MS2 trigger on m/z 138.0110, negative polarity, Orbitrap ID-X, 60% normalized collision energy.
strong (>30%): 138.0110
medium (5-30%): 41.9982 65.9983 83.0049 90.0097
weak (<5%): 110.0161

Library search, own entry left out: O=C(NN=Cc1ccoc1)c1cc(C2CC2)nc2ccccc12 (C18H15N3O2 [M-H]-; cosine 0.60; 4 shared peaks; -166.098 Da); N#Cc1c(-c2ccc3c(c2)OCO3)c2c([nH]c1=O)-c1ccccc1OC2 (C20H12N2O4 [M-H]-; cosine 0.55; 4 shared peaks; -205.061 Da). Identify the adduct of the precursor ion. [M-H]-. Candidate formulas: C5H2FN3O (+0.6 ppm), C7H6ClN (-4.3 ppm). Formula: C5H2FN3O. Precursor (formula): C5HFN3O-. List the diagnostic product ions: 41.9982 = cyanate. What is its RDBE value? 6. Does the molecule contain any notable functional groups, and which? nitrile; aryl fluoride. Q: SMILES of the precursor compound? N#Cc1nc(F)c[nH]c1=O.
